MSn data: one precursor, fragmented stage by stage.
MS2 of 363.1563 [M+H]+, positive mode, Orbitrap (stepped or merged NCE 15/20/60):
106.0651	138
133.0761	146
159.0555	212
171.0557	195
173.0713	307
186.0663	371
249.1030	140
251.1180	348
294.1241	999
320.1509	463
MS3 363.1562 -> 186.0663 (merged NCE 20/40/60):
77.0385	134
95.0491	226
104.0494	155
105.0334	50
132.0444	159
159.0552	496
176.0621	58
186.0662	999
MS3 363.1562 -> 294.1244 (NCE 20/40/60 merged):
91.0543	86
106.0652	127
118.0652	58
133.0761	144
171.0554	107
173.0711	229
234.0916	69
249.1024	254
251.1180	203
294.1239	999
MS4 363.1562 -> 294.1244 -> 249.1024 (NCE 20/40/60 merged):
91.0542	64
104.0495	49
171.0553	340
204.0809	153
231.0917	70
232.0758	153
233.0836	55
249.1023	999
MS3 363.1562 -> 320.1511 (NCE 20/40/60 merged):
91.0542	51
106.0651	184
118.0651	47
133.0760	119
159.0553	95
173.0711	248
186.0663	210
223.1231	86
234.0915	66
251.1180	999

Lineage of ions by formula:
C19H19N6O2+ -(C9H11N3O)-> C10H8N3O+
C19H19N6O2+ -(C2H3N3)-> C17H16N3O2+ -(CH3NO)-> C16H13N2O+
C19H19N6O2+ -(CHNO)-> C18H18N5O+
FORMULA: C19H18N6O2
SMILES: NC(=O)N1CCc2cc(NC(=O)c3ccccc3Cn3cncn3)ccc21
